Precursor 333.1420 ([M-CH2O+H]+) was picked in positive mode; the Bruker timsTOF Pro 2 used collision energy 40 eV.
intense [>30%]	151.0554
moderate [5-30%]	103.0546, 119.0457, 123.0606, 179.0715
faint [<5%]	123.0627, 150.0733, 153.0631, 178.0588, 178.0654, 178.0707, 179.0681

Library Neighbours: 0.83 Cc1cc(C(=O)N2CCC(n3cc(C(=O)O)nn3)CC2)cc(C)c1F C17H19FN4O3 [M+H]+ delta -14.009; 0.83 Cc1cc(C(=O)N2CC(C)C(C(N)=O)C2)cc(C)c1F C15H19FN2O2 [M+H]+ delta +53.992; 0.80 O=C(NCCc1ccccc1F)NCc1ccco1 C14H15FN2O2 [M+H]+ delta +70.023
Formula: C19H20F2N2O3
Smiles: O=C(NCCc1ccccc1F)NCCc1cc(F)cc2c1OCOC2
